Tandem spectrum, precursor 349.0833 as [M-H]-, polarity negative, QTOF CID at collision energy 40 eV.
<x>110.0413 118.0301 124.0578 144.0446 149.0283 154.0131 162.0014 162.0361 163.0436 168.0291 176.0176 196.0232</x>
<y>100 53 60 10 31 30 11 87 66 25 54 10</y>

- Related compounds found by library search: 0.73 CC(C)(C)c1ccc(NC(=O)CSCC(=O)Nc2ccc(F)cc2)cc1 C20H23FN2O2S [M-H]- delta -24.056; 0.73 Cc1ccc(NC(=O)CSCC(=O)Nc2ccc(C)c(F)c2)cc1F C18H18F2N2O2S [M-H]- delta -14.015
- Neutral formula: C17H16F2N2O2S
- Can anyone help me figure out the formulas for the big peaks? 176.0176 C9H6NOS-, 168.0291 C8H7FNS-, 162.0014 C8H4NOS-, 154.0131 C7H5FNS-, 149.0283 C8H4FNO-, 144.0446 C9H6NO-, 118.0301 C7H4NO-, 110.0413 C6H5FN-
- Which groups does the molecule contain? amide; thioether; benzene ring; aryl fluoride
- Deduced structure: Cc1ccc(NC(=O)CSCC(=O)Nc2ccccc2F)cc1F
